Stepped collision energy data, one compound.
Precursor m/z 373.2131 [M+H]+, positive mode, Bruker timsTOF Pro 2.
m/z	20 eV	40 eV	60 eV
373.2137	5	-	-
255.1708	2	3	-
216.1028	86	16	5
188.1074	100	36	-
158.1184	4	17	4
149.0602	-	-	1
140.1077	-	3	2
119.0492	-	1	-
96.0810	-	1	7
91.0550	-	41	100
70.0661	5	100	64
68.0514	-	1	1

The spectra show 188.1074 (C12H14NO+) as the strongest signal at low energy, with 91.0550 (C7H7+) taking its place at high energy.
Determine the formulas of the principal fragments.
216.1028 C13H14NO2+; 188.1074 C12H14NO+; 158.1184 C8H16NO2+; 91.0550 C7H7+; 70.0661 C4H8N+
Assigned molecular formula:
C21H28N2O4
Inferred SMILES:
O=C(O)CCC1CCCN(C(=O)C2CCCN2C(=O)Cc2ccccc2)C1
